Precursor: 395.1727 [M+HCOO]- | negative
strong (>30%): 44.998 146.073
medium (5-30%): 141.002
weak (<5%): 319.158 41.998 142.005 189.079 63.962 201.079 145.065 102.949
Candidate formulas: C20H22N4O2 (+0.6 ppm), C17H31FO2S2 (-1.3 ppm), C13H22N10S (-1.3 ppm), C19H26O6 (+4.5 ppm); 23 CHNOPSFCl formulas within 5 ppm. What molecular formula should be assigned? C20H22N4O2. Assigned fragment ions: 201.079 C10H9N4O-; 146.073 C8H8N3-; 41.998 CNO-. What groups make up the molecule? amide; alcohol; benzene ring; pyridine; pyrrolidine; pyrazole. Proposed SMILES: Cc1cc(C(=O)N2CCC(CO)(c3ccccc3)C2)c2c(C)[nH]nc2n1. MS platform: Orbitrap ID-X. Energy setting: NCE 60.
